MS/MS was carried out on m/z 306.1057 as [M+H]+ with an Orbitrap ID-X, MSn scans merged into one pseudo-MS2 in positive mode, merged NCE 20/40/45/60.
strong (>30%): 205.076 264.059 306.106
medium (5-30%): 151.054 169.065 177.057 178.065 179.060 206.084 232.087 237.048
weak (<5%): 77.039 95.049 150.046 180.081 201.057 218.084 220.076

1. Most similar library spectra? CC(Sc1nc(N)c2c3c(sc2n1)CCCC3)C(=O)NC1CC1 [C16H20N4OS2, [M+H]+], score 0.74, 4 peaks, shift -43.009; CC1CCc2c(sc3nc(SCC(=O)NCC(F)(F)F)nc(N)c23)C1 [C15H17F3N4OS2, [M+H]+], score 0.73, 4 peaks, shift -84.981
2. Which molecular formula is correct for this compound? C18H15N3S
3. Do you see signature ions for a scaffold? 77.039 = phenyl
4. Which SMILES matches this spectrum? CCCSc1nnc2c3ccccc3c3ccccc3c2n1
